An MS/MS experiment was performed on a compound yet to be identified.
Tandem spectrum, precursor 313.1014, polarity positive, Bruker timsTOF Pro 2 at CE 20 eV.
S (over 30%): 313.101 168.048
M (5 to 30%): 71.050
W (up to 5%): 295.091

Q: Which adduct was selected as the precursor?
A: [M+H]+
Q: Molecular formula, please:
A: C17H16N2O2S
Q: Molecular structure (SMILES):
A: c1cnc2c(OCc3csc(C4CCCO4)n3)cccc2c1
